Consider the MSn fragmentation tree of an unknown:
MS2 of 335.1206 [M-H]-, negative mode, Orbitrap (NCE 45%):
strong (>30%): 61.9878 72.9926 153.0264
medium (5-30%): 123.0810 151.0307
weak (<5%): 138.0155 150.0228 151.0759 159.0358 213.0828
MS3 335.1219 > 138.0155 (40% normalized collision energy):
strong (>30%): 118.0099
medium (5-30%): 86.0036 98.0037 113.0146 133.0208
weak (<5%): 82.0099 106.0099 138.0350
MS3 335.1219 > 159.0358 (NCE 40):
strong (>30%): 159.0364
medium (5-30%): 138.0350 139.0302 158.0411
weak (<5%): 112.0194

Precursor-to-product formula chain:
C17H17F2N2O3- -(C10H15NO3)-> C7H2F2N-
C17H17F2N2O3- -(C8H13FO3)-> C9H4FN2-
{"formula": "C17H18F2N2O3", "smiles": "N#Cc1cc(F)c(N2CCC(C3CCC(C(=O)O)O3)CC2)c(F)c1"}
